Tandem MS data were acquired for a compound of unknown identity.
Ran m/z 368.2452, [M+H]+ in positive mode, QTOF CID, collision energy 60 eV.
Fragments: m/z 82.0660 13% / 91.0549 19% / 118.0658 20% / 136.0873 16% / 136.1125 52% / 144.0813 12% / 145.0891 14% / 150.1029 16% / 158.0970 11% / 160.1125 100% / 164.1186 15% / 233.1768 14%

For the [M+H]+ case the neutral comes to 368.2452 - 1.0073 = 367.2379 Da.
Mass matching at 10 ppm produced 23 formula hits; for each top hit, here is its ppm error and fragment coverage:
C18H30FN5O2 -1.2 ppm, 100%
C21H29N5O +1.9 ppm, 100%
C19H34N3O2P -2.6 ppm, 95%
C18H33N5OS -7.2 ppm, 100%
Tied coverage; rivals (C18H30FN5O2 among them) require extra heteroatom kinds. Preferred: C21H29N5O, +1.9 ppm, RDBE 10.
Fragment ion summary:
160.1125 C11H14N+, loss of C10H16N4O
136.1125 C9H14N+, loss of C12H16N4O
136.0873 C7H10N3+, loss of C14H20N2O
118.0658 C8H8N+, loss of C13H22N4O
91.0549 C7H7+, loss of C14H23N5O
Name: 4-(5-ethyl-1H-1,2,4-triazol-3-yl)-1'-(4-methylphenyl)-[1,3'-bipiperidin]-2'-one; Formula: C21H29N5O; SMILES: CCc1nc(C2CCN(C3CCCN(c4ccc(C)cc4)C3=O)CC2)n[nH]1
